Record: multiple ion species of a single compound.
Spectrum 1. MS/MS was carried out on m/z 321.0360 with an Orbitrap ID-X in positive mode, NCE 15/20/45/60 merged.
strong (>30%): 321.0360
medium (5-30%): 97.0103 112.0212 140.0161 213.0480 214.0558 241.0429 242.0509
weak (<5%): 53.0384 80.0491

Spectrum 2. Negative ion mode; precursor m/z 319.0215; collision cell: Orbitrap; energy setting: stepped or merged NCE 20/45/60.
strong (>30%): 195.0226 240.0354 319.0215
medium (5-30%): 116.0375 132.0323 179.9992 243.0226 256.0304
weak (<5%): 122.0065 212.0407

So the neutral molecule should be 320.0287 from 321.0360 as [M+H]+; 320.0288 from 319.0215 as [M-H]-.
{"formula": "C14H12N2O3S2", "fragments": "from the [M+H]+ precursor, 242.0509 C13H10N2OS+, 241.0429 C13H9N2OS+, 213.0480 C12H9N2S+, 112.0212 C5H6NS+, 97.0103 C5H5S+", "smiles": "CS(=O)(=O)c1ccc(Nc2nc(-c3ccoc3)cs2)cc1"}
